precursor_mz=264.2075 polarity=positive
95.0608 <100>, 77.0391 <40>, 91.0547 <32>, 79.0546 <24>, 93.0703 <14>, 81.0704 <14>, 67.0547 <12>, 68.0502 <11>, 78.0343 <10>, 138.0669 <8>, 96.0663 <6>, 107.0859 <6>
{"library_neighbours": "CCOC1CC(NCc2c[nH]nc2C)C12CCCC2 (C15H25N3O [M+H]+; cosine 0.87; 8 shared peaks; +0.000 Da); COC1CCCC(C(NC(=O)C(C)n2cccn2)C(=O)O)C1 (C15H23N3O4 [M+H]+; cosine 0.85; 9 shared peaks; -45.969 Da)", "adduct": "[M+H]+", "formula": "C15H25N3O", "rdbe": "5", "groups": "amide, pyrazole", "smiles": "c1(C)[nH]nc(C)c1NC(=O)CCCC1CCCCC1", "instrument": "Bruker timsTOF Pro 2", "collision_energy": "60 eV", "ccs": "180.2"}
